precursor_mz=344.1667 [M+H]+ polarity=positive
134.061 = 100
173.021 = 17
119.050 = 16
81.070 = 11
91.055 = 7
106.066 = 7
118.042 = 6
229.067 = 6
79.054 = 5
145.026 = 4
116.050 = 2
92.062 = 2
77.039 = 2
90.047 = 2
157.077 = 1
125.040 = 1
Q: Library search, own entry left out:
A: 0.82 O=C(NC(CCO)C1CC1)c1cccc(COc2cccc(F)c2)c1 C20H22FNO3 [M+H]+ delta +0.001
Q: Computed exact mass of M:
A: 343.1584
Q: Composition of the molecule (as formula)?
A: C20H22FNO3
Q: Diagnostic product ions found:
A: 91.055 = benzyl/tropylium
Q: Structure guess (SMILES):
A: c1(F)cccc(OCc2cccc(C(=O)NC3CCC(O)CC3)c2)c1
Q: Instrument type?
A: Bruker timsTOF Pro 2
Q: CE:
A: 40 eV
Q: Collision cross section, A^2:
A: 185.9
